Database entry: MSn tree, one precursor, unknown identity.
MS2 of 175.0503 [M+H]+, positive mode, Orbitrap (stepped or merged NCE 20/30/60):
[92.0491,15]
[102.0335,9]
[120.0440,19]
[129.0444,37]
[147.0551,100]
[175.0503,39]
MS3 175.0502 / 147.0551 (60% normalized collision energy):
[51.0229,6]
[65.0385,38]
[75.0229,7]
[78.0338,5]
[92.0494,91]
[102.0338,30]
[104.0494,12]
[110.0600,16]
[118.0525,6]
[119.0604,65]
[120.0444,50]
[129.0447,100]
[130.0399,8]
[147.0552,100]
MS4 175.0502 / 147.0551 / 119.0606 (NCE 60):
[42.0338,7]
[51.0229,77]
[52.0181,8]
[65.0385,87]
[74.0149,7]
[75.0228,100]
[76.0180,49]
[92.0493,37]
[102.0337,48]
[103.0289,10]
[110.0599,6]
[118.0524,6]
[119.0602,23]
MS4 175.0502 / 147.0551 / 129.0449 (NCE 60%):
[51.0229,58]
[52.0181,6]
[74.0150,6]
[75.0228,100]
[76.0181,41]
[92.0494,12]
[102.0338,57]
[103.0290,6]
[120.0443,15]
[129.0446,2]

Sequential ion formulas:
C9H7N2O2+, minus CO gives C8H7N2O+, minus CO gives C7H7N2+
C9H7N2O2+, minus CO gives C8H7N2O+, minus H2O gives C8H5N2+
formula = C9H6N2O2
name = 1,8-Naphthyridine-2-carboxylic acid
smiles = O=C(O)c1ccc2cccnc2n1
